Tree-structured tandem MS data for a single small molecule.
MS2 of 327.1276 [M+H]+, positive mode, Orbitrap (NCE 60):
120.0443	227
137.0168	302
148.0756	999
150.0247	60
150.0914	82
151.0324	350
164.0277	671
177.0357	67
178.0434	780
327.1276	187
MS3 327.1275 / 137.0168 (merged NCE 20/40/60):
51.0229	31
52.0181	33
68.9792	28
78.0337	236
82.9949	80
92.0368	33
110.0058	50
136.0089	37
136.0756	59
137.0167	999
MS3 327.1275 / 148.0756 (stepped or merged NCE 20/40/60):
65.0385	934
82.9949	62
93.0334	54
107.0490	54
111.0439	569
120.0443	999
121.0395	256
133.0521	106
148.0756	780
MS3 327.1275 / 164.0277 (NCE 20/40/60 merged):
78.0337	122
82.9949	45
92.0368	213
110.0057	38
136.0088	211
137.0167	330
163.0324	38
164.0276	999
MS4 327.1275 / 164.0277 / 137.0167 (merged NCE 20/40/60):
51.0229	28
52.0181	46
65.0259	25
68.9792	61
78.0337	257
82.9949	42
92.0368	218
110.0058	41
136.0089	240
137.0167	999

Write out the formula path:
C17H19N4OS+, minus C11H14N2O gives C6H5N2S+
C17H19N4OS+, minus C8H9N3S gives C9H10NO+
C17H19N4OS+, minus C10H13NO gives C7H6N3S+, minus CHN gives C6H5N2S+
1. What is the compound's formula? C17H18N4OS
2. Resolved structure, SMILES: COc1cccc(N2CCN(c3nc4cnccc4s3)CC2)c1
